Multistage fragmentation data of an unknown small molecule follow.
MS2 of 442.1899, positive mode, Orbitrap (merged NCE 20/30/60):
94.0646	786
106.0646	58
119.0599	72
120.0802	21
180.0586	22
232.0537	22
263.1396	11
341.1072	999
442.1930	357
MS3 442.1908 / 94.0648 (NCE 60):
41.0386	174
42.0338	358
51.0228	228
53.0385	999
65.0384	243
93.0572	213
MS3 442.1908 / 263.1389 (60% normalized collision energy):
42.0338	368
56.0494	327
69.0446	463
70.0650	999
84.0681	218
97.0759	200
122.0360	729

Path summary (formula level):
C22H28N5O3S+, minus C16H20N4O3S gives C6H8N+
Precursor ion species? [M+H]+. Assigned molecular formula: C22H27N5O3S. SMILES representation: COc1ccc(-n2c(Cc3cccn3C)nnc2SCC(=O)NCC2CCCO2)cc1.
